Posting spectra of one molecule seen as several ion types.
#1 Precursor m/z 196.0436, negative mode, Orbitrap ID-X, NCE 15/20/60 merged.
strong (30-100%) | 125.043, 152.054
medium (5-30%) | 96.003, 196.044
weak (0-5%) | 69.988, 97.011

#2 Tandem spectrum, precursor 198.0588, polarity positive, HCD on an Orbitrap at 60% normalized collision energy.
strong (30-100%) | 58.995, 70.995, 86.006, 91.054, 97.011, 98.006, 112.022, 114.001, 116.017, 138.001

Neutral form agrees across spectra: 197.0509 from 196.0436 as [M-H]-, 197.0515 from 198.0588 as [M+H]+.
MolecularFormula: C9H11NO2S. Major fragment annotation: from the [M-H]- precursor, 152.054 C8H10NS-; 96.003 C5H4S-. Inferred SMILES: O=C(O)c1scnc1C1CCCC1.
